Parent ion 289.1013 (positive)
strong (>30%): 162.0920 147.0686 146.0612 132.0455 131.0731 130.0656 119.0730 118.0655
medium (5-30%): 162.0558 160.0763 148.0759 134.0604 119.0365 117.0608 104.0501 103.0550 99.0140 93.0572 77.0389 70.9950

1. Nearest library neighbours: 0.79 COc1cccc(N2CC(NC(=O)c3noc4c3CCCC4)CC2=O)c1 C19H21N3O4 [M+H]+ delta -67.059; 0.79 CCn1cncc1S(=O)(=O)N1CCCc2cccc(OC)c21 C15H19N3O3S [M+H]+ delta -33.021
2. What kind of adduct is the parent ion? [M+H]+
3. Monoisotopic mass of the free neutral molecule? 288.0932
4. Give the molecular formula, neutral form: C15H16N2O2S
5. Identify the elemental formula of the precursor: C15H17N2O2S+
6. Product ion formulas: 162.0920 C10H12NO+, 147.0686 C9H9NO+, 146.0612 C9H8NO+, 132.0455 C8H6NO+, 131.0731 C9H9N+, 130.0656 C9H8N+, 119.0730 C8H9N+, 118.0655 C8H8N+
7. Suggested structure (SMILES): c1nc(C)c(C(=O)N2CCCc3cc(OC)ccc32)s1
8. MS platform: Bruker timsTOF Pro 2
9. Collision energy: 60 eV
10. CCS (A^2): 166.7
